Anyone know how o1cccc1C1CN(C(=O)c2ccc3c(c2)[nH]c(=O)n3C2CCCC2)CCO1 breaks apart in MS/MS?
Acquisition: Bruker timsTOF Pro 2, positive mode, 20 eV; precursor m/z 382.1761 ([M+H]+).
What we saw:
#m/e,rel_int
161.035,56
180.067,33
227.082,39
229.098,945
295.145,141
309.124,55
314.151,211
364.167,62
382.177,1000
Collision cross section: 196.9
